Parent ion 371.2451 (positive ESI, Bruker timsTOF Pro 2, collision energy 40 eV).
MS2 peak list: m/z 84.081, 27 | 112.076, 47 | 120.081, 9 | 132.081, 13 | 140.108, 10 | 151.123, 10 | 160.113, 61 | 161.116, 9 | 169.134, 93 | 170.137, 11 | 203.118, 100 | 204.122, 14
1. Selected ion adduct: [M+H]+
2. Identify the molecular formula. C21H30N4O2
3. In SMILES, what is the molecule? CN1CCC(CNC(=O)N2CCCC(C(=O)NC3CC3)C2)c2ccccc21
